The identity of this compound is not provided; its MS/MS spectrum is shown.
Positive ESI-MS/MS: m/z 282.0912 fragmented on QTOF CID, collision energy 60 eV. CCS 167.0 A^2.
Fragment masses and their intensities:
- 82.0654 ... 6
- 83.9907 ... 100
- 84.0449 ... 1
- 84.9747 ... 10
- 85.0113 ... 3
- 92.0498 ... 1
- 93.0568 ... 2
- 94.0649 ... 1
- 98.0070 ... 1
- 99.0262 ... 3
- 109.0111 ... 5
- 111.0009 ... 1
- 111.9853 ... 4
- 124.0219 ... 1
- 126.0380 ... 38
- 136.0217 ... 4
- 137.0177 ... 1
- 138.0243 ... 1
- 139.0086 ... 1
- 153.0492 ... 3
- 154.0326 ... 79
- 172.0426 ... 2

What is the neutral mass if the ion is [M+H]+? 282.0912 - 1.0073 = 281.0839 Da.
Only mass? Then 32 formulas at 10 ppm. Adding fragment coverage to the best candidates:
C12H15N3O3S +1.8 ppm, 100%
C9H16FN3O4S -2.2 ppm, 98%
C10H20NO4PS -4.1 ppm, 99%
C7H16ClN7OS +4.9 ppm, 98%
C10H12FN7S -7.0 ppm, 96%
Tie-break: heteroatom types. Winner C12H15N3O3S (+1.8 ppm, RDBE 7); runner-up C10H20NO4PS needs more element kinds.
Reading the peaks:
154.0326 C7H8NOS+, loss of C5H8N2O2
136.0217 C7H6NS+, loss of C5H10N2O3
126.0380 C6H8NS+, loss of C6H8N2O3
111.9853 C4H2NOS+, loss of C8H14N2O2
109.0111 C6H5S+, loss of C6H11N3O3
83.9907 C3H2NS+, loss of C9H14N2O3
Give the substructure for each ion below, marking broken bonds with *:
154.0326 *C(=O)c1csc(C(C)C)n1
126.0380 *c1csc(C(C)C)n1
111.9853 *C(=O)c1csc(*)n1
83.9907 *c1csc(*)n1
Spectrum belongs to N-(2,6-dioxopiperidin-3-yl)-2-(propan-2-yl)-1,3-thiazole-4-carboxamide (C12H15N3O3S); structure given as CC(C)c1nc(C(=O)NC2CCC(=O)NC2=O)cs1.
